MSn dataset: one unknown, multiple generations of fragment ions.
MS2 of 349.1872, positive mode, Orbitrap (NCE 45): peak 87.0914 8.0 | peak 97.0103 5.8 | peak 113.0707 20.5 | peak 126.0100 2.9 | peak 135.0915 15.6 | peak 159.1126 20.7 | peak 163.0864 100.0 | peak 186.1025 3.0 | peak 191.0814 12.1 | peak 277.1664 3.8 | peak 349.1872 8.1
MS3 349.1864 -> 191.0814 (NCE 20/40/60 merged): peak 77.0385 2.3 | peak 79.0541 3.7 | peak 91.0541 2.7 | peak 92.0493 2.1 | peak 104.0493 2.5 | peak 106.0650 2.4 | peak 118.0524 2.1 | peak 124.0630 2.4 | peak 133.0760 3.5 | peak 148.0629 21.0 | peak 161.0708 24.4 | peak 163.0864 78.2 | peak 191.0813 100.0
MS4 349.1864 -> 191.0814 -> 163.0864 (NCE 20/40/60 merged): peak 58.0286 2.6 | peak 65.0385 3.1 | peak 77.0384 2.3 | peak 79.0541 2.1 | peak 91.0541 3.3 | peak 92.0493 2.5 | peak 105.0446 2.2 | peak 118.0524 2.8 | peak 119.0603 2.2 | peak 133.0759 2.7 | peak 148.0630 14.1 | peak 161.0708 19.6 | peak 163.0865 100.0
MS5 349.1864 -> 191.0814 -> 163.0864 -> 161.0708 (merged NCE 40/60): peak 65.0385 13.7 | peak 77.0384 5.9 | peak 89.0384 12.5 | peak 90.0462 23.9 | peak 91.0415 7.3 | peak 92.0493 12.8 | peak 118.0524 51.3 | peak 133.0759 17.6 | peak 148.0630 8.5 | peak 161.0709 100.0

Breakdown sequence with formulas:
C17H25N4O4+ -(C7H14N2O2)-> C10H11N2O2+ -(CO)-> C9H11N2O+ -(H2)-> C9H9N2O+
Which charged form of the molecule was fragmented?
[M+H]+
What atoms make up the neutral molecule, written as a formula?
C17H24N4O4
Which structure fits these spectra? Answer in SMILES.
CCOC(=O)N1CCN(C(=O)C2CCc3nn(C)c(=O)cc3C2)CC1
